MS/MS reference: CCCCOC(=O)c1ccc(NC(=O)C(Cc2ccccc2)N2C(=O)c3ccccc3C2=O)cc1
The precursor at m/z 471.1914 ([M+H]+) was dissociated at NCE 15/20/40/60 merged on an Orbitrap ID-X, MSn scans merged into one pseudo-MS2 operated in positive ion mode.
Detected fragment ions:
mass: 51.0229 77.0385 103.0542 203.0730 204.0808 205.0650 232.0757 250.0861
Abundance: 0.146 0.232 0.666 0.143 0.211 0.154 0.731 1.000
